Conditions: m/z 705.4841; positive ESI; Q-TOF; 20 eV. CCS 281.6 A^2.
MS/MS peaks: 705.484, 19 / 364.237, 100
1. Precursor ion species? [2M+Na]+
2. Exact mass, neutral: 341.2467
3. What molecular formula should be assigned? C21H31N3O
4. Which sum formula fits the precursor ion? C42H62N6NaO2+
